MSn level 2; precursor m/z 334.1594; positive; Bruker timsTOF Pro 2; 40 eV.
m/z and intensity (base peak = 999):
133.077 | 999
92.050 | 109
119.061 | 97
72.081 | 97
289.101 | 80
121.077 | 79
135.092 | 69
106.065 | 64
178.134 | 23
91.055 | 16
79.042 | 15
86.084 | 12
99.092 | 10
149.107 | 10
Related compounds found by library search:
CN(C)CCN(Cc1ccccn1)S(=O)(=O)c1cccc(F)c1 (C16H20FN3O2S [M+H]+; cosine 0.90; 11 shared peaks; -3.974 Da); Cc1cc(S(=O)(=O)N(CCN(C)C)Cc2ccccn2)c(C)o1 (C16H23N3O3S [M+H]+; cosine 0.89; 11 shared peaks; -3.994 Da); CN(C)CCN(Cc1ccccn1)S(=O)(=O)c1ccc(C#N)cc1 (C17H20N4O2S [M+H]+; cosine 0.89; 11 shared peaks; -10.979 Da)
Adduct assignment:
[M+H]+
Based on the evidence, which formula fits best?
C17H23N3O2S
Functional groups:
tertiary amine; sulfonamide; benzene ring; pyridine
Structure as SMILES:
Cc1ccc(S(=O)(=O)N(CCN(C)C)Cc2ccccn2)cc1
Give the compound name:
N-[2-(dimethylamino)ethyl]-4-methyl-N-[(pyridin-2-yl)methyl]benzene-1-sulfonamide
